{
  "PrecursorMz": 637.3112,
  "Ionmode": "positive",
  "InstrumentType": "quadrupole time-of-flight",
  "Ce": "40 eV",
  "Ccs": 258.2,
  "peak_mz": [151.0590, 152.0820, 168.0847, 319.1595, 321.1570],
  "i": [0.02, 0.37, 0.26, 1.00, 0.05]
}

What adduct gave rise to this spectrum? [2M+H]+. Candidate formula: C16H22N4OS. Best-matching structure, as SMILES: CCc1nn(C)cc1NC(=O)N1CCc2sccc2C1CC.
